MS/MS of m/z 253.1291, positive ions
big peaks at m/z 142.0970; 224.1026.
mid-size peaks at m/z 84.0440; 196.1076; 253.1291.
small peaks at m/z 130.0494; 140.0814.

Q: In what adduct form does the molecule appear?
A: [M+H]+
Q: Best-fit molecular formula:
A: C11H16N4O3
Q: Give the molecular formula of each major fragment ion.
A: 224.1026 C10H14N3O3+; 142.0970 C6H12N3O+; 84.0440 C4H6NO+
Q: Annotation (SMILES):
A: O=C1CC(C(=O)N2CCN3C(=O)NCC3C2)CN1
Q: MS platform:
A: Orbitrap ID-X
Q: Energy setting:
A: NCE 30%
